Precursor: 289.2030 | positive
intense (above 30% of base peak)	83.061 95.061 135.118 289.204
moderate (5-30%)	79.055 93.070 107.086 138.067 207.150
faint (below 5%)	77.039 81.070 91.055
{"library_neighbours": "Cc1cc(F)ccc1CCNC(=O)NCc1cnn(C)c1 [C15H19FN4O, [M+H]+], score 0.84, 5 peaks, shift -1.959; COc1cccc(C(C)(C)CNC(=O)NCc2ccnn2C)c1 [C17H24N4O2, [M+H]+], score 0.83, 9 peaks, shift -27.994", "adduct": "[M+H]+", "formula": "C16H24N4O", "fragments": "135.118 C10H15+, 95.061 C5H7N2+, 83.061 C4H7N2+", "smiles": "Cn1cc(CNC(=O)NC23CC4CC(CC(C4)C2)C3)cn1", "instrument": "Bruker timsTOF Pro 2", "collision_energy": "20/40/60 eV combined", "ccs": "171.6"}
